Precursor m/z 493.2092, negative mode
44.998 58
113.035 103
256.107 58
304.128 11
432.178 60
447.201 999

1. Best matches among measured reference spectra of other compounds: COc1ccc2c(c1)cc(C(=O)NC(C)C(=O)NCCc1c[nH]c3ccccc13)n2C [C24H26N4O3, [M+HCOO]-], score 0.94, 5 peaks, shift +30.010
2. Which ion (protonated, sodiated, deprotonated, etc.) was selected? [M+HCOO]-
3. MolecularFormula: C25H28N4O4
4. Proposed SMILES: C(C)(NC(=O)c1cc2c(OC)ccc(OC)c2n1C)C(=O)NCCc1c[nH]c2ccccc12
5. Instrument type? Orbitrap ID-X
6. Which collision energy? NCE 20
